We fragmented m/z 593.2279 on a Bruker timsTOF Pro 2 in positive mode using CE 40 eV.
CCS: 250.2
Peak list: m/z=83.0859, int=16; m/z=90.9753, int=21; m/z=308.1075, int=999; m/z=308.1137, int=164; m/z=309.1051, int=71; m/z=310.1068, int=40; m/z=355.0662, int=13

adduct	[2M+Na]+
neutral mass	285.1199
formula	C14H20FNO2S
precursor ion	C28H40F2N2NaO4S2+
rdbe	5
smiles	Cc1cc(S(=O)(=O)NC2CCCCC2C)ccc1F
